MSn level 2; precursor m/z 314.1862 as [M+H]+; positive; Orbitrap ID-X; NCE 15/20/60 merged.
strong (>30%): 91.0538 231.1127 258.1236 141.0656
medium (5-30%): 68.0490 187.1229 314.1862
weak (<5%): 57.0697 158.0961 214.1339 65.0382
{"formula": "C18H23N3O2", "smiles": "CC(C)(C)OC(=O)N1CC2CC1C(C#N)N2Cc1ccccc1"}
